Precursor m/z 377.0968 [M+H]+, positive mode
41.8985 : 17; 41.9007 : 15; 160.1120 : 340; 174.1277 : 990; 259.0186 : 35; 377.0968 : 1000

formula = C17H21BrN4O
fragments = 259.0186 C8H12BrN4O+, 174.1277 C12H16N+, 160.1120 C11H14N+
class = Phenylpiperidines
smiles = CN1CC(Nc2cnn(C)c(=O)c2Br)CC(c2ccccc2)C1
instrument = Orbitrap ID-X
collision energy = 20% (normalized)
